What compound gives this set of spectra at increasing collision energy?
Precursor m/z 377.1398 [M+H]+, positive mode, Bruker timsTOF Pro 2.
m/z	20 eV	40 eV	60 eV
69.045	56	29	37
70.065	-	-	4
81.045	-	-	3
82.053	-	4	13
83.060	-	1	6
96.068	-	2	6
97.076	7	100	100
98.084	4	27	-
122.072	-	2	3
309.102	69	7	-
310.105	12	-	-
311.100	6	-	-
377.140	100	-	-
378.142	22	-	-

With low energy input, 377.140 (C16H21N6O3S+) is the prominent product ion; with high energy input, 97.076 (C5H9N2+) is.
fragments: 309.102 C13H17N4O3S+, 98.084 C5H10N2+, 97.076 C5H9N2+, 82.053 C4H6N2+, 69.045 C3H5N2+
formula: C16H20N6O3S
smiles: CCc1noc2ncc(S(=O)(=O)N3CCN(C)C(c4ncc[nH]4)C3)cc12
